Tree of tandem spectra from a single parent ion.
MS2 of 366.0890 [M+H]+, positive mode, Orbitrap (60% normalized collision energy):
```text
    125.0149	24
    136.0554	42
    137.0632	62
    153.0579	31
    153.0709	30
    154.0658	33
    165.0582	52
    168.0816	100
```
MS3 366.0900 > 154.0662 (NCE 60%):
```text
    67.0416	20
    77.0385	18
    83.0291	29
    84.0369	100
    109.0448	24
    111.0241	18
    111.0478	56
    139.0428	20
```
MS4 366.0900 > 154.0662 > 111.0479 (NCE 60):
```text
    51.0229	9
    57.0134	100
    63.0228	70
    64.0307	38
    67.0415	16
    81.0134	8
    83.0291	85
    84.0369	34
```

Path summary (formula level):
C18H18ClFNO4+ -(C10H9ClO3)-> C8H9FNO+ -(C2H3O)-> C6H6FN+
1. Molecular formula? C18H17ClFNO4
2. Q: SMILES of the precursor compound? COc1ccc(N2Cc3cc(Cl)cc(OC)c3OC(C)C2=O)cc1F
